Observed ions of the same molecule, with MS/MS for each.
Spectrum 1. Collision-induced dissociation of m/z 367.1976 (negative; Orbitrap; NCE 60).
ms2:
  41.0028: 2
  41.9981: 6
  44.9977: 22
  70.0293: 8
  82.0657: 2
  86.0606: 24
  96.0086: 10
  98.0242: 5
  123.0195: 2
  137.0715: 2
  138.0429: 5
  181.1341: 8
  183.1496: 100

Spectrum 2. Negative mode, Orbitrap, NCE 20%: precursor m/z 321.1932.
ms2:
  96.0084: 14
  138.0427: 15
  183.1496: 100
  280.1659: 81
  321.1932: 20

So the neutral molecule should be 322.1994 from 367.1976 as [M+HCOO]-; 322.2005 from 321.1932 as [M-H]-.
Proposed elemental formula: C16H26N4O3
Give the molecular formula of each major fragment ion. from the [M-H]- precursor, 280.1659 C14H22N3O3-; 183.1496 C10H19N2O-; 138.0427 C6H6N2O2-
Structure, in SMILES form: Cc1noc(C)c1NC(=O)N1CCCC(CNC(=O)C(C)C)C1
